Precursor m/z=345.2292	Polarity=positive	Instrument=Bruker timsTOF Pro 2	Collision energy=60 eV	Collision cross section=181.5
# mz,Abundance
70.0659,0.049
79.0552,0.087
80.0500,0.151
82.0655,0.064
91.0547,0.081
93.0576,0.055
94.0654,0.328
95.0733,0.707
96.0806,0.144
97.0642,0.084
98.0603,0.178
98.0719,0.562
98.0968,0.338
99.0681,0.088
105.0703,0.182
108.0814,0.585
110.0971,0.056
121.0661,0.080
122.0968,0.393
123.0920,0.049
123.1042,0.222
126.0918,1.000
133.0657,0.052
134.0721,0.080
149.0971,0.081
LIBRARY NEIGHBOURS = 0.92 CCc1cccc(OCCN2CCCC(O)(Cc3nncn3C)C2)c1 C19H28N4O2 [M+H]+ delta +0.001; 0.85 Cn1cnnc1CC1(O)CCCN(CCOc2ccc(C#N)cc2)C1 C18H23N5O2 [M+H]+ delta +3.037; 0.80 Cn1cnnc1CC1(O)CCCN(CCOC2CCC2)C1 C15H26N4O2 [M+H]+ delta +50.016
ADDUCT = [M+H]+
FORMULA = C19H28N4O2
FRAGMENTS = 126.0918 C7H12NO+, 122.0968 C8H12N+, 108.0814 C7H10N+, 98.0719 C4H8N3+, 95.0733 C6H9N+
SMILES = C(COc1cc(C)ccc1C)N1CCCC(O)(Cc2nncn2C)C1
